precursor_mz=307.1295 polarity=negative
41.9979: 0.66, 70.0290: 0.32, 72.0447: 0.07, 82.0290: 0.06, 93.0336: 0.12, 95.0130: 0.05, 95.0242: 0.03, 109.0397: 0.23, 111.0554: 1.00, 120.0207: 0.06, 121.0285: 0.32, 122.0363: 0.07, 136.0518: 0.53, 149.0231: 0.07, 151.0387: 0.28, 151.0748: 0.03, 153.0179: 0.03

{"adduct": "[M-H]-", "candidate_formulas": "C18H25ClS (+0.7 ppm), C13H22F2N2O2S (-0.7 ppm), C15H20N2O5 (-1.4 ppm), C16H21FN2OS (+3.0 ppm); 14 CHNOPSFCl formulas within 5 ppm", "formula": "C15H20N2O5", "smiles": "COc1cc(CN2CCNC(=O)C2CC(=O)O)cc(OC)c1", "instrument": "Orbitrap ID-X", "collision_energy": "NCE 60%"}
